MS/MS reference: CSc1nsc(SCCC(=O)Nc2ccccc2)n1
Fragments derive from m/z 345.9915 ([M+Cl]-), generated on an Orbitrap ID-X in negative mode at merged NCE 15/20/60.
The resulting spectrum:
- high (over 30%): 162.9459,57.9751
- mid (5 to 30%): 345.9933,140.0460,83.0245
